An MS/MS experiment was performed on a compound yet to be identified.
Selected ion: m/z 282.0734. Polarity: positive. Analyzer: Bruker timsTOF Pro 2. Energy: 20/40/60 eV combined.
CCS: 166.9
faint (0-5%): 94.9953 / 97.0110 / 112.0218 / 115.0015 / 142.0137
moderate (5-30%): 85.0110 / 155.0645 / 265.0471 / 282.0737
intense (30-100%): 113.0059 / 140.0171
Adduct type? [M+H]+. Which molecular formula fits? C12H15N3OS2. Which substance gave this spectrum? 5-{[(5-propyl-1,3-thiazol-2-yl)amino]methyl}thiophene-3-carboxamide. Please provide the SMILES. N(Cc1cc(C(N)=O)cs1)c1ncc(CCC)s1.
